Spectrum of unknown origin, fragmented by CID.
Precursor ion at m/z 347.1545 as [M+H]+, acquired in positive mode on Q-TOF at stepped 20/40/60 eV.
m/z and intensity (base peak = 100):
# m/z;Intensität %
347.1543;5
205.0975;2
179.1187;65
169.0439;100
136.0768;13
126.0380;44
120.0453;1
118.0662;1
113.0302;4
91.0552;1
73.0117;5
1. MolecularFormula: C17H22N4O2S
2. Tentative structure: Cc1cnc(CCNC(=O)N2CCN(c3ccccc3O)CC2)s1
